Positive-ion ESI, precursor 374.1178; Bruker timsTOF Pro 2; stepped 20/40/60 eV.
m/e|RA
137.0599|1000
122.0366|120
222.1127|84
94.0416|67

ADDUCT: [M+H]+
FORMULA: C18H19N3O4S
FRAGMENTS: 222.1127 C12H16NO3+; 137.0599 C8H9O2+; 122.0366 C5H4N3O+
SMILES: COc1ccc(CN2CCOCC2c2nc(-c3cccs3)no2)cc1O
